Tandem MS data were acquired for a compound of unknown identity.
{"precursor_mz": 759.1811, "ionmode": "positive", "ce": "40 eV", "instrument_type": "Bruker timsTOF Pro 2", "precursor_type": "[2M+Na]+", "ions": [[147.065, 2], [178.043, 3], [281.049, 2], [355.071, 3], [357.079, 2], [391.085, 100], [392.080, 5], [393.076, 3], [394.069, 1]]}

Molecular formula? C18H16N4O3S. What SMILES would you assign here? OC(=O)c1cccc(C(=O)N2CCN(c3ncnc4sccc34)CC2)c1.
